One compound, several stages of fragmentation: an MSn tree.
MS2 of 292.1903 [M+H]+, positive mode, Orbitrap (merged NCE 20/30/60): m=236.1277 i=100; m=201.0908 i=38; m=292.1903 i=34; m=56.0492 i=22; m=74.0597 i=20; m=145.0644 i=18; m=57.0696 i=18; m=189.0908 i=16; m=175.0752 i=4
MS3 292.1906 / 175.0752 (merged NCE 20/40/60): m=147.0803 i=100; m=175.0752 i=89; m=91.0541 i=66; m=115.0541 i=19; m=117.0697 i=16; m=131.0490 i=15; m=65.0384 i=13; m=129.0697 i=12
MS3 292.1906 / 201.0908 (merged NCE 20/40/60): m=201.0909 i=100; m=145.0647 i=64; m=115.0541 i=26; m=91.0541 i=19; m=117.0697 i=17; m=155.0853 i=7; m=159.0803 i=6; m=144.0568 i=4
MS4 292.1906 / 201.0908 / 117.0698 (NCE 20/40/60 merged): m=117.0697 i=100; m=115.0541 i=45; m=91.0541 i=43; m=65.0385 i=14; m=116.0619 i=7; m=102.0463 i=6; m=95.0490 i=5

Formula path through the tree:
C17H26NO3+, minus C6H15NO gives C11H11O2+
C17H26NO3+, minus C4H13NO gives C13H13O2+, minus C4H4O2 gives C9H9+
1. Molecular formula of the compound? C17H25NO3
2. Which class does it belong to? Benzenoids / Tetralins
3. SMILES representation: c12c(OCC(O)CNC(C)(C)C)cccc1C(=O)CCC2
4. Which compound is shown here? Levobunolol
